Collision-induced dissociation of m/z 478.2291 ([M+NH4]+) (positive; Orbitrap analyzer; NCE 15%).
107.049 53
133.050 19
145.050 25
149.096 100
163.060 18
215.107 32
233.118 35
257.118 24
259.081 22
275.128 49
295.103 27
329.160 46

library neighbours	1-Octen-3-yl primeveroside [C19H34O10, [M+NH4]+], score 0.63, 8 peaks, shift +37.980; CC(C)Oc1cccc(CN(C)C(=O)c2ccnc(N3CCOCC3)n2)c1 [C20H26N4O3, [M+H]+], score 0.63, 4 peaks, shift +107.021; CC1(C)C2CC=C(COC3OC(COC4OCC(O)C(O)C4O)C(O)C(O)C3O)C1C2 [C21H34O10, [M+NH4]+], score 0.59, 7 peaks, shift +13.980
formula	C21H32O11
fragments	275.128 C16H19O4+; 149.096 C10H13O+; 107.049 C7H7O+
diagnostic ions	107.049 = hydroxybenzyl
class	Fatty acyl glycosides
np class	Shikimates and Phenylpropanoids > Phenylethanoids (C6-C2)
smiles	O(CC1OC(OC(C)CCc2ccc(O)cc2)C(O)C(O)C1O)C1OC(CO)C(O)C1O
name	6''-Arabinosylrhododendrin
main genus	Betula
